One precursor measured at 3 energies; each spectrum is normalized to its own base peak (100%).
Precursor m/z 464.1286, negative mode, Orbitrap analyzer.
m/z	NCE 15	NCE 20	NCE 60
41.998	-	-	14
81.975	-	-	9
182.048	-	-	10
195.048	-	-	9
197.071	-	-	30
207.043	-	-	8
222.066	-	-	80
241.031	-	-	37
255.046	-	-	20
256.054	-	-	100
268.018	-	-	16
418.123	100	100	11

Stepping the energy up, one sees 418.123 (C23H20N3O3S-) lose its lead to 256.054 (C13H10N3OS-).
adduct	[M+HCOO]-
formula	C23H21N3O3S
smiles	n1cccc2c1Sc1cc(NC(=O)CCc3cccc(OC)c3)ccc1N(C)C2=O
